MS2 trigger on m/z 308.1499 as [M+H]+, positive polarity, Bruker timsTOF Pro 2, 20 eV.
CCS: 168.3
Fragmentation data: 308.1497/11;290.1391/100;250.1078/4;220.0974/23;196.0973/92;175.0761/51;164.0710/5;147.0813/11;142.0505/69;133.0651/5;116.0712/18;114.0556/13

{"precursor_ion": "C16H22NO5+", "formula": "C16H21NO5", "name": "1-(3-hydroxy-3-methyl-2-phenoxybutanoyl)-3-methylazetidine-3-carboxylic acid", "smiles": "CC1(C(=O)O)CN(C(=O)C(Oc2ccccc2)C(C)(C)O)C1"}
